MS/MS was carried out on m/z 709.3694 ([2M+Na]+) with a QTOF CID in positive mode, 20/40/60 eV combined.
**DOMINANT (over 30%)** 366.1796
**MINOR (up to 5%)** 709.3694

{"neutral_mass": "343.1896", "formula": "C19H25N3O3", "fragments": "366.1796 C19H25N3NaO3+", "rdbe": "9"}
